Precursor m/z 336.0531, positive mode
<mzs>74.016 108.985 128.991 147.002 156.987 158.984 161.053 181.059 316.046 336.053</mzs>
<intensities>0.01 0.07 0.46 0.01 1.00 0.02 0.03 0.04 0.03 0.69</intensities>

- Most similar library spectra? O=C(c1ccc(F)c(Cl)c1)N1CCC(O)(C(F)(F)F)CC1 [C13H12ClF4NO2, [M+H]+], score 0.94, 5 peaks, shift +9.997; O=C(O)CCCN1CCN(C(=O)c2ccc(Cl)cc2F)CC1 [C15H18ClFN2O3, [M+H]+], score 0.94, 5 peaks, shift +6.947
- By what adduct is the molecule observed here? [M+H]+
- Which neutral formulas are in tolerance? C13H10ClF4N3O (+2.9 ppm), C8H19ClN3O5PS (-4.0 ppm), C7H13F3N5O3PS (+8.8 ppm), C14H16Cl2FNO3 (-9.9 ppm); 91 CHNOPSFCl formulas within 10 ppm
- Assigned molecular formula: C13H10ClF4N3O
- Assign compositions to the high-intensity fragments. 156.987 C7H3ClFO+, 128.991 C6H3ClF+
- Annotated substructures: amide, benzene ring, pyrazole, trifluoromethyl, aryl fluoride, aryl chloride
- Predicted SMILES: Cc1c(C(F)(F)F)nn(C)c1NC(=O)c1ccc(F)c(Cl)c1
- Which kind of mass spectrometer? Bruker timsTOF Pro 2
- CE: 20/40/60 eV combined
- CCS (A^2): 174.2
